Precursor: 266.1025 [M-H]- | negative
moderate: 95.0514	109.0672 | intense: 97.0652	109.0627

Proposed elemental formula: C13H17NO5
Assign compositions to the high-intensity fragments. 109.0672 C7H9O-; 97.0652 C6H9O-; 95.0514 C6H7O-
Proposed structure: O=C(O)c1ccc(C(=O)NCC2CCCCC2O)o1
Instrument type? Bruker timsTOF Pro 2
Which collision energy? 40 eV
Collision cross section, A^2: 169.6
